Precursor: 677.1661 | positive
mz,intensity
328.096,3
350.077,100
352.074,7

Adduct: [2M+Na]+
Formula: C15H18ClNO5
Instrument: Bruker timsTOF Pro 2
Collision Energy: 20 eV
Ccs: 227.9
